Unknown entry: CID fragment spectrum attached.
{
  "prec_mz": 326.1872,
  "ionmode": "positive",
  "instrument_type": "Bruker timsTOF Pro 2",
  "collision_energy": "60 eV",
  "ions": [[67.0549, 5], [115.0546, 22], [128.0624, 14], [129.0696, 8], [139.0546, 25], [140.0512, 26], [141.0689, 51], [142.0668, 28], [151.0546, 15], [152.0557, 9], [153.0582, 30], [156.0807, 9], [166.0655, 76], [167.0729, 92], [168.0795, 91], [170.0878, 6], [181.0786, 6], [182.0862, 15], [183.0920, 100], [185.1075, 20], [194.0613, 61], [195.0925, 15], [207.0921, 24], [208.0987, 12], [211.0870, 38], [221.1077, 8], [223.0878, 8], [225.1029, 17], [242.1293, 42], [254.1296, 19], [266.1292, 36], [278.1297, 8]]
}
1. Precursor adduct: [M+H]+
2. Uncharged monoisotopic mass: 325.1790
3. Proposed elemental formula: C19H23N3O2
4. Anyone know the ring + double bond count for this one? 10
5. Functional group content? amide, benzene ring, pyridine
6. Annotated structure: O=C(NC)c1ccc(-c2ccc(NCC3CCCO3)nc2)cc1C
